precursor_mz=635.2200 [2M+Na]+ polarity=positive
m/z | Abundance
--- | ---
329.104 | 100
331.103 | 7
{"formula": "C14H18N4O2S", "precursor_ion": "C28H36N8NaO4S2+", "fragments": "329.104 C14H18N4NaO2S+", "instrument": "Bruker timsTOF Pro 2", "collision_energy": "20 eV", "ccs": "240.4"}
